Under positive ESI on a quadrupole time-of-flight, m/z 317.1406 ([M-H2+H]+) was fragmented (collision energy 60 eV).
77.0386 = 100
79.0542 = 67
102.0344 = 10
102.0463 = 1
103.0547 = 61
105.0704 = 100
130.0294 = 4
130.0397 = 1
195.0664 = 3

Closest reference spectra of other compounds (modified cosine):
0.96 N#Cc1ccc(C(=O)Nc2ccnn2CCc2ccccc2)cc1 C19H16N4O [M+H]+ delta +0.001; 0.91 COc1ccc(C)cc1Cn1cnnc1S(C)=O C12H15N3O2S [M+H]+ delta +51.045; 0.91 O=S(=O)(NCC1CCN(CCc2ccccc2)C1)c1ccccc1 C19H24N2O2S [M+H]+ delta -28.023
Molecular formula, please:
C16H19FN4O2
Fragment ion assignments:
105.0704 C8H9+; 103.0547 C8H7+; 79.0542 C6H7+; 77.0386 C6H5+
Mass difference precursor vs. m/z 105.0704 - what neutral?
C8H9FN4O2
Key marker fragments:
77.0386 = phenyl
Degrees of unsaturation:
9
Can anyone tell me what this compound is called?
1-{[(2R,3S)-2-(4-fluorophenyl)oxolan-3-yl]methyl}-3-(1-methyl-1H-pyrazol-4-yl)urea
Structure, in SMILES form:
Cn1cc(NC(=O)NCC2CCOC2c2ccc(F)cc2)cn1
